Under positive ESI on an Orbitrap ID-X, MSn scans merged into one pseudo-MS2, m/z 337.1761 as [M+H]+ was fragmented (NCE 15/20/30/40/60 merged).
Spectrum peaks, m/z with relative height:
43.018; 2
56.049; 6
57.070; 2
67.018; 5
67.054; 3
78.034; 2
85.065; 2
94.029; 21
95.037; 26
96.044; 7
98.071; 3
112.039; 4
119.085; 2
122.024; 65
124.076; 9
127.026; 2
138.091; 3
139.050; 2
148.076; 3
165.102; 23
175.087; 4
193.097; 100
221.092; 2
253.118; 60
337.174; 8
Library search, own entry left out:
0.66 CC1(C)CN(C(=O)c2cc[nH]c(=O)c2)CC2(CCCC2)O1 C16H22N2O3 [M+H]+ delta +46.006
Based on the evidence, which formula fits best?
C17H24N2O5
Which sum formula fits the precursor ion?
C17H25N2O5+
Which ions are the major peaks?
253.118 C12H17N2O4+, 193.097 C10H13N2O2+, 165.102 C9H13N2O+, 122.024 C6H4NO2+, 95.037 C5H5NO+
Which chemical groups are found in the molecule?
ester; amide; methoxy; pyridine
Q: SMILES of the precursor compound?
C1COCCC1Oc1cc(C(=O)NC(C(=O)OC)C(C)C)ccn1
